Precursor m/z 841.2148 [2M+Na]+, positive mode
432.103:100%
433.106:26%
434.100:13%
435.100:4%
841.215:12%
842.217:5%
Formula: C18H23N3O4S2
Rdbe: 9
Instrument: Bruker timsTOF Pro 2
Collision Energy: 20 eV
Ccs: 283.7
